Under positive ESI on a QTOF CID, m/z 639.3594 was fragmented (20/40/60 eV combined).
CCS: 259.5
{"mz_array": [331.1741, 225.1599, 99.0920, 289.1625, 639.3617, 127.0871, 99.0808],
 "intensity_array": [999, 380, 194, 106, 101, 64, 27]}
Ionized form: [2M+Na]+. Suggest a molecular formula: C15H24N4O3. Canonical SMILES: Cc1nc(CN2CCN(C(=O)C3CCCOC3C)CC2)no1.
